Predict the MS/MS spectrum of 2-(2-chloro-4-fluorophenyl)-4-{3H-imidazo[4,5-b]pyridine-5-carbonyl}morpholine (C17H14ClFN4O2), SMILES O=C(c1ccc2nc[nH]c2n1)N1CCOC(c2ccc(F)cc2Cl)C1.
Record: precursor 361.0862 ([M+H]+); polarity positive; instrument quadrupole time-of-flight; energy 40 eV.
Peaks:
strong (>30%): 118.0406
medium (5-30%): 145.0512 [C7H5N4+] 146.0373 189.0778 198.0493 [C10H10ClFN+]
weak (<5%): 136.0516 148.0564 [C9H7FN+] 162.0720 [C10H9FN+]
